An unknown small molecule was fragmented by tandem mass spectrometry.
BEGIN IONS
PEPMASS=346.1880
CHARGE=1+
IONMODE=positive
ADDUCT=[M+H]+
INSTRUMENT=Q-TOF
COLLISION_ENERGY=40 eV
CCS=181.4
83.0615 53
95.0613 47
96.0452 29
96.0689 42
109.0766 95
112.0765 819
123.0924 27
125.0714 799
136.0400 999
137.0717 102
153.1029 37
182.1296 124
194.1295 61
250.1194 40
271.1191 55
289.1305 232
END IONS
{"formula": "C17H23N5O3", "groups": "amide, methoxy, tertiary amine, pyridine, morpholine, imidazole", "name": "2-methoxy-N-{[(2S,3S)-4-methyl-3-(1-methyl-1H-imidazol-5-yl)morpholin-2-yl]methyl}pyridine-3-carboxamide", "smiles": "COc1ncccc1C(=O)NCC1OCCN(C)C1c1cncn1C"}
